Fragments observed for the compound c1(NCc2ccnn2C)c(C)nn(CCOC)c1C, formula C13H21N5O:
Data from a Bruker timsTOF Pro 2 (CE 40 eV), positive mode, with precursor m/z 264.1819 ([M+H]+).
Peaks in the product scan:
95.061; 100 = C5H7N2+ / 124.088; 31 = C6H10N3+
111.080; 19 / 97.077; 6 = C5H9N2+
83.061; 6 = C4H7N2+ / 107.061; 3 = C6H7N2+
69.045; 3 = C3H5N2+ / 168.114; 3 = C8H14N3O+
110.072; 2 = C5H8N3+ / 100.076; 2
70.053; 2
